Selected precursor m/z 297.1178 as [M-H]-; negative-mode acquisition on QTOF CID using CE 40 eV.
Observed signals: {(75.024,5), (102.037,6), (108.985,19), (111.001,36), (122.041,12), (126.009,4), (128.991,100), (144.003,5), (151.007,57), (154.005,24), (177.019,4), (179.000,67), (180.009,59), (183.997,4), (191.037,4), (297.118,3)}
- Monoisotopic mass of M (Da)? 298.1248
- Empirical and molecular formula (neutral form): C15H20ClFN2O
- Peak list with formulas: 180.009 C8H5ClN2O-; 179.000 C8H4ClN2O-; 151.007 C7H4ClN2-; 128.991 C6H3ClF-; 111.001 C6H4Cl-
- Contained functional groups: amide, aniline nitrogen, benzene ring, aryl fluoride, aryl chloride
- Any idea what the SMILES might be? CC1CCCCC1NC(=O)CNc1ccc(Cl)cc1F
- What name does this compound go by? 2-[(4-chloro-2-fluorophenyl)amino]-N-(2-methylcyclohexyl)acetamide
